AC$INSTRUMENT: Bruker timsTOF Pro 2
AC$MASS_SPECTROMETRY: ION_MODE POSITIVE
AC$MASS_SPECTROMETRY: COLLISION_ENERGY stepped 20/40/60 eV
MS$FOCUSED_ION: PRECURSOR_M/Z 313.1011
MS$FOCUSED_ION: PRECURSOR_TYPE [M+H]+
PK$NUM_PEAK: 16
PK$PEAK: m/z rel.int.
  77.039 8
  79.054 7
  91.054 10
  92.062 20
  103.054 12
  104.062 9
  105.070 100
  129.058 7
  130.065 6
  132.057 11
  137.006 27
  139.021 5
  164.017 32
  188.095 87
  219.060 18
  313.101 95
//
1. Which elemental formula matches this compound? C17H16N2O2S
2. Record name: 2-[({5-[(2-methylphenyl)methyl]-1,3,4-oxadiazol-2-yl}methyl)sulfanyl]phenol
3. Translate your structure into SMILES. Cc1ccccc1Cc1nnc(CSc2ccccc2O)o1
